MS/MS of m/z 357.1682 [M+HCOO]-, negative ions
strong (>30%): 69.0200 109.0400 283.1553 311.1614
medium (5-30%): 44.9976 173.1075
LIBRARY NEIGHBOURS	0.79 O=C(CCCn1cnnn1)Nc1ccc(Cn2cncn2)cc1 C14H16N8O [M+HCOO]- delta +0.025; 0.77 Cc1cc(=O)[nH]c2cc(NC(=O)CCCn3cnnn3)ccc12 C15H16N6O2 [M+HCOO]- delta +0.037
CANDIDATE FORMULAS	C16H20N6O (+0.4 ppm), C21H22F2 (+3.3 ppm), C14H25N4O2P (-4.9 ppm); 16 CHNOPSFCl formulas within 5 ppm
FORMULA	C16H20N6O
FRAGMENTS	311.1614 C16H19N6O-; 69.0200 CHN4-
NEUTRAL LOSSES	CH2O2 (formic acid from the adduct) to 311.1614
SMILES	CC(C)n1ccc2c(NC(=O)CCCn3cnnn3)cccc21
INSTRUMENT	Orbitrap ID-X
COLLISION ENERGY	NCE 20%
